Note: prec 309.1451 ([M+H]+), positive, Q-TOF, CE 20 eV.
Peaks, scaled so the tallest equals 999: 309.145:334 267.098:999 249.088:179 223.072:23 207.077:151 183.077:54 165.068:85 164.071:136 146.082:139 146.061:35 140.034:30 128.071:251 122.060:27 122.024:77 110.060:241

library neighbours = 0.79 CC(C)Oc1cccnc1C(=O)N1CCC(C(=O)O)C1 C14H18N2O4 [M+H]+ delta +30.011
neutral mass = 308.1372
formula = C15H20N2O5
precursor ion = C15H21N2O5+
smiles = CC(C)Oc1cccnc1C(=O)N1CCOC(CC(=O)O)C1
